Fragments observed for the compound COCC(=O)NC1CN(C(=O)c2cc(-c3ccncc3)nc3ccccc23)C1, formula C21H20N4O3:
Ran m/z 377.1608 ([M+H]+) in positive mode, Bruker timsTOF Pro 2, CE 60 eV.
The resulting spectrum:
178.0657 | 21; 179.0728 | 34; 205.0769 | 365; 206.0843 | 999; 262.0986 | 86
